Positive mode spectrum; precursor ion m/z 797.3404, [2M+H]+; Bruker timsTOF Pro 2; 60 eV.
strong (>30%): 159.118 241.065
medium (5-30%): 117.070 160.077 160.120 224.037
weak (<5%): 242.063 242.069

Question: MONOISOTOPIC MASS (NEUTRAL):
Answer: 398.1664
Question: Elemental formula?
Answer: C22H26N2O3S
Question: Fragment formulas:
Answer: 224.037 C10H10NO3S+; 160.077 C10H10NO+; 159.118 C12H15+; 117.070 C9H9+
Question: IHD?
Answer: 11
Question: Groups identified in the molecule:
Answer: amide, sulfonamide, benzene ring
Question: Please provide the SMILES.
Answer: CC(C)c1ccc2c(c1)C(NC(=O)c1cc3c(c(S(N)(=O)=O)c1)CCC3)CC2
